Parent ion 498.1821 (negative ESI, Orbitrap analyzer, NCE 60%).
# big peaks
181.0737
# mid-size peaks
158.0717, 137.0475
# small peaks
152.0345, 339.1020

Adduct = [M-H]-
Formula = C24H29N5O5S
Precursor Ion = C24H28N5O5S-
Fragments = 339.1020 C15H19N2O5S-
Groups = ester; amide; sulfonamide; benzene ring; piperidine; imidazole
Smiles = CCOC(=O)c1c(C)[nH]c(C)c1S(=O)(=O)N1CCC(C(=O)N2CCn3c2nc2ccccc23)CC1
